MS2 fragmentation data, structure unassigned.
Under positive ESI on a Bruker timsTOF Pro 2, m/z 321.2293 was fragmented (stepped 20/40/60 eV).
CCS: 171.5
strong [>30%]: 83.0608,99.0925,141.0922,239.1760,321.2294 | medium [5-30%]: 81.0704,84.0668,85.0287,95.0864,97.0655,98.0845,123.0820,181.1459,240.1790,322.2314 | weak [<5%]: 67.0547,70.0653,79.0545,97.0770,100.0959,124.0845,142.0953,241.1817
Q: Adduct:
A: [M+H]+
Q: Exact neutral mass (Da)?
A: 320.2212
Q: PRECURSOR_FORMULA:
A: C17H29N4O2+
Q: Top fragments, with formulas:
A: 239.1760 C13H23N2O2+, 141.0922 C8H13O2+, 123.0820 C8H11O+, 99.0925 C5H11N2+, 97.0655 C6H9O+, 95.0864 C7H11+, 83.0608 C4H7N2+, 81.0704 C6H9+
Q: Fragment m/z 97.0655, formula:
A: C6H9O+
Q: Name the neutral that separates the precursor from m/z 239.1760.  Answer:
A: C4H6N2
Q: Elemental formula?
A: C17H28N4O2
Q: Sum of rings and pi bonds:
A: 6
Q: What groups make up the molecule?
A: amide; tertiary amine; piperazine; imidazole
Q: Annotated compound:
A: 1-[4-methyl-3-(1-methyl-1H-imidazol-2-yl)piperazin-1-yl]-3-(oxan-2-yl)propan-1-one
Q: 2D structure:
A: CN1CCN(C(=O)CCC2CCCCO2)CC1c1nccn1C
